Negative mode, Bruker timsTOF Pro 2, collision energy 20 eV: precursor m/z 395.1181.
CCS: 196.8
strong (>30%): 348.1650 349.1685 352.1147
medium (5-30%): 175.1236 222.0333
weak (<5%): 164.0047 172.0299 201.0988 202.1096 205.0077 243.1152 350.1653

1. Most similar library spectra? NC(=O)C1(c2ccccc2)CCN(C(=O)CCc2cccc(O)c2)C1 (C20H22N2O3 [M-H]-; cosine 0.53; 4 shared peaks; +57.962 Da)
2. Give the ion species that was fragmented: [M-H]-
3. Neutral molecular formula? C20H20N4O3S
4. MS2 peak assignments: 352.1147 C19H18N3O2S-; 222.0333 C9H8N3O2S-; 175.1236 C11H15N2-
5. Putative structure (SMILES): NC(=O)C1(c2ccccc2)CCN(C(=O)CCc2nc(-c3cccs3)no2)C1
